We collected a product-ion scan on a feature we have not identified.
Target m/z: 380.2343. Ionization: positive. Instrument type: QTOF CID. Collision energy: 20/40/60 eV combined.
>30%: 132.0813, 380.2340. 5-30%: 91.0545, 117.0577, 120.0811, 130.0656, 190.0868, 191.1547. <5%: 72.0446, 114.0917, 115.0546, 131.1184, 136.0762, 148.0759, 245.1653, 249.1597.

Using [M+H]+, the arithmetic 380.2343 - 1.0073 gives 379.2270 Da for M.
Of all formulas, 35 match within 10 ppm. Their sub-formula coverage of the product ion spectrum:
C20H30FN3O3 -0.3 ppm, 100%
C16H29N9S +1.0 ppm, 89%
C23H29N3O2 +2.8 ppm, 100%
C20H33N3O2S -6.1 ppm, 100%
C16H26FN9O +6.8 ppm, 94%
Candidate C23H29N3O2 preferred (+2.8 ppm, RDBE 11); candidates such as C20H30FN3O3 achieve the same coverage only with more heteroatom kinds.
With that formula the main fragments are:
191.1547 C12H19N2+, loss of C11H11NO2
190.0868 C11H12NO2+, loss of C12H18N2
132.0813 C9H10N+, loss of C14H20N2O2
130.0656 C9H8N+, loss of C14H22N2O2
120.0811 C8H10N+, loss of C15H20N2O2
117.0577 C8H7N+, loss of C15H23N2O2
91.0545 C7H7+, loss of C16H23N3O2; benzyl/tropylium
Fragment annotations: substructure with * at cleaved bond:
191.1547 *N(CCC)C1CCCc2cccnc21
190.0868 *C(=O)CCNC(=O)Cc1ccccc1
132.0813 *C1CCCc2cccnc21
130.0656 *C1CCCc2cccnc21
All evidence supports C23H29N3O2 with the connectivity CCCN(C(=O)CCNC(=O)Cc1ccccc1)C1CCCc2cccnc21.
